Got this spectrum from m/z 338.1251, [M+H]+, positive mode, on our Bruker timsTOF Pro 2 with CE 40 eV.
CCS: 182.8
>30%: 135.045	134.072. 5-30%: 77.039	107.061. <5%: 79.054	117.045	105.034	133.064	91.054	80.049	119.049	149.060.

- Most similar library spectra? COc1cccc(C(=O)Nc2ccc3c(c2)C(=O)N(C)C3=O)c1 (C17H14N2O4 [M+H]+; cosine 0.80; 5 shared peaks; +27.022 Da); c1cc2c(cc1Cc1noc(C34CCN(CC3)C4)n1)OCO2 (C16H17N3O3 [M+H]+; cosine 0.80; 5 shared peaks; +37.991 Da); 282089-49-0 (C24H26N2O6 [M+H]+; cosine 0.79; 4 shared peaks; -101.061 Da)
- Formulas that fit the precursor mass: C17H15N5O3 (+1.0 ppm), C15H17F2N5S (+1.6 ppm), C10H20N5O6P (+8.0 ppm); 60 CHNOPSFCl formulas within 10 ppm
- Write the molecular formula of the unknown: C17H15N5O3
- Assign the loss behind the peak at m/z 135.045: C9H9N5O
- Annotated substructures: amide, benzene ring
- Best-matching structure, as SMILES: O=C(CCc1ccc2c(c1)OCO2)Nc1cccc(-n2cnnn2)c1
